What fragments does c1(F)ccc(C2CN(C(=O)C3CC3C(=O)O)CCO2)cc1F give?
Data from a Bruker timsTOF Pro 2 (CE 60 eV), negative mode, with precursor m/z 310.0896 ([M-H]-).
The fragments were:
Masse 73.007 Int. 0.183 = C6H-
Masse 83.049 Int. 0.105 = C5H7O-
Masse 85.029 Int. 0.661 = C4H5O2-
Masse 87.023 Int. 0.207 = C7H3-
Masse 93.014 Int. 0.615 = C6H2F-
Masse 107.030 Int. 0.151 = C7H4F-
Masse 113.020 Int. 1.000 = C6H3F2-
Masse 117.014 Int. 0.090 = C8H2F-
Masse 126.056 Int. 0.071 = C6H8NO2-
Masse 127.037 Int. 0.348 = C7H5F2-
Masse 137.021 Int. 0.700 = C8H3F2-
Masse 141.017 Int. 0.038 = C7H3F2O-
Masse 152.033 Int. 0.133 = C8H4F2N-
Masse 153.015 Int. 0.286
Masse 155.031 Int. 0.376 = C8H5F2O-
Masse 158.061 Int. 0.043 = C10H8NO-
